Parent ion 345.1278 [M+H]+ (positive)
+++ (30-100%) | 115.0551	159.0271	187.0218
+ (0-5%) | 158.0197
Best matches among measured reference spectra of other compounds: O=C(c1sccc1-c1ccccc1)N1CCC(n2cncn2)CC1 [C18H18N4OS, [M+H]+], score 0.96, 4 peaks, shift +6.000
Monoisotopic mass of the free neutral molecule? 344.1195
Which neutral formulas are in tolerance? C13H23F2O6P (+1.4 ppm), C16H25O4PS (-1.7 ppm), C18H20N2O3S (+3.1 ppm), C21H16F4 (+5.0 ppm); 79 CHNOPSFCl formulas within 10 ppm
From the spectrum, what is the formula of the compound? C18H20N2O3S
Structure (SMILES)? NC(=O)C1(CNC(=O)c2sccc2-c2ccccc2)CCOCC1
What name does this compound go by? 4-{[(3-phenylthiophen-2-yl)formamido]methyl}oxane-4-carboxamide
Instrument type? Bruker timsTOF Pro 2
Collision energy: 60 eV
Collision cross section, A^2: 255.0
